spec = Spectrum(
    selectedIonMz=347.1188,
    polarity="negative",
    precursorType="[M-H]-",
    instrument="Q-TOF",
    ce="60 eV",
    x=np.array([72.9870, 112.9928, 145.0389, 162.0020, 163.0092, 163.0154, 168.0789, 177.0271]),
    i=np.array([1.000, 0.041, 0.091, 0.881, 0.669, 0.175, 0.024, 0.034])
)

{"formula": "C16H20N4O3S", "smiles": "COc1cccc(Cc2nnc(NC(=O)NCC3CCCO3)s2)c1"}
